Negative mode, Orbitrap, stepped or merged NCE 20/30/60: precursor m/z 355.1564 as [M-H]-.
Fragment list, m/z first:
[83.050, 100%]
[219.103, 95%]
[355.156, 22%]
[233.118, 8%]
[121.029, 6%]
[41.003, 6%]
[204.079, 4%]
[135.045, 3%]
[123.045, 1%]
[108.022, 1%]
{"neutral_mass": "356.1624", "precursor_ion": "C21H23O5-", "fragments": "233.118 C14H17O3-; 219.103 C13H15O3-; 121.029 C7H5O2-; 83.050 C5H7O-; 41.003 C2HO-", "formula": "C21H24O5", "rdbe": "10", "class": "Diarylheptanoids", "np_class": "Shikimates and Phenylpropanoids; Diarylheptanoids", "groups": "ketone, phenol, methoxy, benzene ring", "name": "Gingerenone A", "smiles": "COc1cc(CCC=CC(=O)CCc2ccc(O)c(OC)c2)ccc1O"}
